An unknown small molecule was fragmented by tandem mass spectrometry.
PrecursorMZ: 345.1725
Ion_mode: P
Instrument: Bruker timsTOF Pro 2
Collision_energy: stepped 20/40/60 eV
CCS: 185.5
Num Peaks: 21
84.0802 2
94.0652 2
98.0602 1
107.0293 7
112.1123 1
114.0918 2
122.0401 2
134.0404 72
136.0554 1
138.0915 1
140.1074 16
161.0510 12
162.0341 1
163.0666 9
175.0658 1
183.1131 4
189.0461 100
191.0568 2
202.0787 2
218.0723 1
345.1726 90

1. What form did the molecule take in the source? [M+H]+
2. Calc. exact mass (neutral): 344.1649
3. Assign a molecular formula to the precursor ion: C18H22FN4O2+
4. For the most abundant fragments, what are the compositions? 189.0461 C10H6FN2O+, 183.1131 C9H15N2O2+, 163.0666 C9H8FN2+, 161.0510 C9H6FN2+, 140.1074 C8H14NO+
5. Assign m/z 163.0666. C9H8FN2+
6. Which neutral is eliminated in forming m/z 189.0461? C8H16N2O
7. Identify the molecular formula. C18H21FN4O2
8. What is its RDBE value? 10
9. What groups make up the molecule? amide, tertiary amine, benzene ring, morpholine, imidazole, aryl fluoride
10. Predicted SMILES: c1(-n2cncc2C(=O)NCC2CN(C3CC3)CCO2)ccc(F)cc1
